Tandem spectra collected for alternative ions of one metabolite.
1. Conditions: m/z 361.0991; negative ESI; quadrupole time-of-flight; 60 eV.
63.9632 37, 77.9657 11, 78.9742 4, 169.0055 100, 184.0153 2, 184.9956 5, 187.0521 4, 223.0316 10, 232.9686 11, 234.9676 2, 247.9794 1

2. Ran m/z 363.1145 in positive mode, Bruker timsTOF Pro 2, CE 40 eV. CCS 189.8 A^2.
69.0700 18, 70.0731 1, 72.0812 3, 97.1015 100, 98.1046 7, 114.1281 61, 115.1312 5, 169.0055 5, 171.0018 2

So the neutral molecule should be 362.1064 from 361.0991 as [M-H]-, 362.1072 from 363.1145 as [M+H]+.
FORMULA	C15H23ClN2O4S
FRAGMENTS	from the [M-H]- precursor, 232.9686 C8H6ClO4S-; 169.0055 C8H6ClO2-; 78.9742 HNO2S-; 77.9657 NO2S-; 63.9632 O2S-
SMILES	COC(=O)c1cc(Cl)cc(S(=O)(=O)NC(C)(CN)CC(C)C)c1
NAME	methyl 3-[(1-amino-2,4-dimethylpentan-2-yl)sulfamoyl]-5-chlorobenzoate
